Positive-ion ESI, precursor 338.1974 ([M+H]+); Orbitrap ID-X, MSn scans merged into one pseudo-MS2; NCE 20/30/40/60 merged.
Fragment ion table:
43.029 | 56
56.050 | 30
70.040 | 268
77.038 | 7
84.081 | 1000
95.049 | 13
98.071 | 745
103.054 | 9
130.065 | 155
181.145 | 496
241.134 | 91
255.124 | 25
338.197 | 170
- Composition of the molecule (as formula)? C19H23N5O
- Which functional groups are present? amide; benzene ring; indole; piperidine
- What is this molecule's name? 1-[2-(4-ETHYL-4H-1,2,4-TRIAZOL-3-YL)PIPERIDIN-1-YL]-2-(1H-INDOL-3-YL)ETHAN-1-ONE
- Report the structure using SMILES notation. n1cn(CC)c(C2CCCCN2C(=O)Cc2c[nH]c3ccccc23)n1
